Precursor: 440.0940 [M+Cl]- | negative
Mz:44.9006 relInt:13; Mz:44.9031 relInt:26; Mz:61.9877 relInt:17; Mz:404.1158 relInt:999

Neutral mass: 405.1244. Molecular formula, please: C23H20ClN3O2. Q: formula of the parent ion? C23H20Cl2N3O2-. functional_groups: amide, benzene ring, pyridine, aryl chloride. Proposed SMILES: O=C(NCC1(c2ccc(Cl)cc2)CC1)c1ccc(NC(=O)c2ccncc2)cc1. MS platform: Orbitrap ID-X. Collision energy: NCE 15%.
